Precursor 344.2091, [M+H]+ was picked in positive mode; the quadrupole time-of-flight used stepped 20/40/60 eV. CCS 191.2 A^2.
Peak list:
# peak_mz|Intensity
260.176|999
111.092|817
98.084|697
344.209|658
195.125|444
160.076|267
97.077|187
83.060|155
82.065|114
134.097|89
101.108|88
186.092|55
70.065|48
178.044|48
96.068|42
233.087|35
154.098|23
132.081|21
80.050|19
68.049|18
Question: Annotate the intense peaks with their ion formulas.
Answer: 260.176 C15H22N3O+; 195.125 C9H15N4O+; 160.076 C10H10NO+; 111.092 C6H11N2+; 98.084 C5H10N2+
Question: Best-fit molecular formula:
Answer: C18H25N5O2
Question: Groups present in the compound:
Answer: amide, tertiary amine, benzene ring, piperazine
Question: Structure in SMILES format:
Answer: Cc1noc(CN2CCN(CC(=O)Nc3cccc(C)c3C)CC2)n1
